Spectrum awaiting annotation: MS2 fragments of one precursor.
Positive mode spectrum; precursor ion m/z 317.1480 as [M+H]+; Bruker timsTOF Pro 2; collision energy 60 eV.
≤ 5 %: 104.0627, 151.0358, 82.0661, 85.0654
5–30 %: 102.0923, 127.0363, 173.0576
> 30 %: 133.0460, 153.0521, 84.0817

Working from [M+H]+: M = 317.1480 - 1.0073 = 316.1407 Da.
Taking C15H19F3N2O2 from the 42 candidates at 10 ppm (+2.7 ppm error, RDBE 6).
Assigned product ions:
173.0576 C9H8F3+, loss of C6H12N2O2
151.0358 C9H5F2+, loss of C6H15FN2O2
102.0923 C5H12NO+, loss of C10H8F3NO
84.0817 C5H10N+, loss of C10H10F3NO2
Candidate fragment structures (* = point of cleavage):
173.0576 *C(C)c1ccc(C(F)(F)F)cc1
102.0923 *N1CCCC1CO
84.0817 *CC1CCCN1*
With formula C15H19F3N2O2, the structure that explains the spectrum is CC(NC(=O)N1CCCC1CO)c1ccc(C(F)(F)F)cc1.
